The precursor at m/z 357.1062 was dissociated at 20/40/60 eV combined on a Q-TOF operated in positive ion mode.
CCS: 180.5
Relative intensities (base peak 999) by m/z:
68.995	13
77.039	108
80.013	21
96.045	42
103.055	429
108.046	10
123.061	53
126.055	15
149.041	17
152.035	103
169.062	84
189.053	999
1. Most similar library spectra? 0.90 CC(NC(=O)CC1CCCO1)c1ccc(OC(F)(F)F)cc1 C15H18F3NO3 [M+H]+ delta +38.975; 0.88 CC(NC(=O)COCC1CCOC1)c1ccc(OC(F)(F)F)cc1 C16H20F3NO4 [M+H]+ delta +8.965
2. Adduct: [M+H]+
3. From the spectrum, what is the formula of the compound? C16H15F3N2O4
4. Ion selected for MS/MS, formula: C16H16F3N2O4+
5. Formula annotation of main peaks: 189.053 C9H8F3O+; 152.035 C7H6NO3+; 103.055 C8H7+; 96.045 C5H6NO+; 77.039 C6H5+
6. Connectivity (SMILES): CC(NC(=O)c1noc2c1COCC2)c1ccc(OC(F)(F)F)cc1
